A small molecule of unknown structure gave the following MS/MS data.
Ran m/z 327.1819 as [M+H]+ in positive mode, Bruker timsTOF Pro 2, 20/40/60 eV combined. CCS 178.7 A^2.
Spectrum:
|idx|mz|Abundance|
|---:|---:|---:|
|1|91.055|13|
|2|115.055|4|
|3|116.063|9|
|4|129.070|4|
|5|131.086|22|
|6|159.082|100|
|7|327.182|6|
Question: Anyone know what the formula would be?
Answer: C18H22N4O2
Question: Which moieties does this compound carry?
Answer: amide; benzene ring; morpholine
Question: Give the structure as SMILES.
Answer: Cc1ccc(C(=O)N2CCOCC2c2ncnn2C)c2c1CCC2
Question: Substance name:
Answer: 3-(1-methyl-1H-1,2,4-triazol-5-yl)-4-(7-methyl-2,3-dihydro-1H-indene-4-carbonyl)morpholine
